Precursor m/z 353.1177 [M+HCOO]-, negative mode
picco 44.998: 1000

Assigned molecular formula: C15H20N2O3S. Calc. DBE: 7. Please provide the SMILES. O=C(c1cccnc1)N1CC(S(=O)(=O)C2CCCCC2)C1. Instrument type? Orbitrap ID-X. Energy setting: NCE 60.
